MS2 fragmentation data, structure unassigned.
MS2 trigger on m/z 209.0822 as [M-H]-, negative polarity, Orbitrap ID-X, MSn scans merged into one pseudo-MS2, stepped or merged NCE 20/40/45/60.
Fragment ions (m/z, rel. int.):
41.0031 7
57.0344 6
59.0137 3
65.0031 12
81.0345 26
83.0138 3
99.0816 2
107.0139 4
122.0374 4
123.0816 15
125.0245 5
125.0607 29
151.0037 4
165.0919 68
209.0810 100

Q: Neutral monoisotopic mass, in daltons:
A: 210.0892
Q: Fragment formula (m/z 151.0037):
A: C7H3O4-
Q: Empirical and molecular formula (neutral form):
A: C11H14O4
Q: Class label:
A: Organic oxygen compounds > Organooxygen compounds > Carbonyl compounds
Q: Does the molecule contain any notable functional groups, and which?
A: ketone, phenol, benzene ring
Q: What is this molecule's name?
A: phlorisovalerophenone
Q: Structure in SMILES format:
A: CC(C)CC(=O)c1c(O)cc(O)cc1O
